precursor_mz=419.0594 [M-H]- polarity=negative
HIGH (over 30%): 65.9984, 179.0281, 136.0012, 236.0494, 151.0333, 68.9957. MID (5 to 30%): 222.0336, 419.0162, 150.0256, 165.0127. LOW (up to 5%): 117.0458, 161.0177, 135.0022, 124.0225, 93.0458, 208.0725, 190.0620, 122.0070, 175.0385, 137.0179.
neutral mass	420.0659
candidate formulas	C12H20F3N4O3PS2 (+0.1 ppm), C18H17ClN4O4S (+1.8 ppm), C10H18ClF5N4O4S (+2.2 ppm); 144 CHNOPSFCl formulas within 5 ppm
formula	C18H17ClN4O4S
precursor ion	C18H16ClN4O4S-
fragments	236.0494 C10H10N3O2S-, 222.0336 C9H8N3O2S-
smiles	COc1ccc(Cl)cc1NC(=O)CSc1ccnc2c1c(=O)n(C)c(=O)n2C
instrument	Orbitrap ID-X, MSn scans merged into one pseudo-MS2
collision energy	NCE 20/30/40/60 merged
